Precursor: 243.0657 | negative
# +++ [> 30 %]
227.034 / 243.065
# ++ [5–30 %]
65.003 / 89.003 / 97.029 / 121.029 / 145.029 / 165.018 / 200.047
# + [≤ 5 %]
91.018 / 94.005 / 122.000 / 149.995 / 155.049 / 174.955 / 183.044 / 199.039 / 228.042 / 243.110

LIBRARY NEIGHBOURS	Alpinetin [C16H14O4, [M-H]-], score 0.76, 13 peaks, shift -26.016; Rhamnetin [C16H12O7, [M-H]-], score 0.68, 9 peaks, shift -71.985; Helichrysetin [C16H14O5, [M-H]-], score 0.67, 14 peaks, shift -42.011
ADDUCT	[M-H]-
CANDIDATE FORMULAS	C6H16N2O6S (+0.3 ppm), C12H14F2OS (-1.5 ppm), C14H12O4 (-2.4 ppm), C9H12F4O3 (+2.9 ppm), C15H13FS (+3.2 ppm); 10 CHNOPSFCl formulas within 5 ppm
FORMULA	C14H12O4
SMILES	O=C(c1ccccc1)c1c(O)cc(OC)cc1O
NAME	Cotoin
REPORTED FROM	Garcinia virgata
INSTRUMENT	Orbitrap ID-X
COLLISION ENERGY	merged NCE 20/45/60
